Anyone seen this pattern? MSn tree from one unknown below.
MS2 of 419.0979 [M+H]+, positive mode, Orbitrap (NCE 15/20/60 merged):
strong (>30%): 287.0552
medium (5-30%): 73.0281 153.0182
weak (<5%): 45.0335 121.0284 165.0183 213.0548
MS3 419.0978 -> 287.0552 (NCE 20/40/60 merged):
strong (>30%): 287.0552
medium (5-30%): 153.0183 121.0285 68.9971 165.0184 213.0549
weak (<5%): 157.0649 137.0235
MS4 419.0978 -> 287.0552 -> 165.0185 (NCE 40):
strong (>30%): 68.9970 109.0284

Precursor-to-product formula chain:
C20H19O10+ -(C5H8O4)-> C15H11O6+ -(C7H6O2)-> C8H5O4+
{"formula": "C20H18O10", "np_class": "Shikimates and Phenylpropanoids > Flavonoids", "smiles": "O=c1c(OC2OCC(O)C(O)C2O)c(-c2ccc(O)cc2)oc2cc(O)cc(O)c12", "reported_from": "Rosa gallica, Rosa chinensis"}
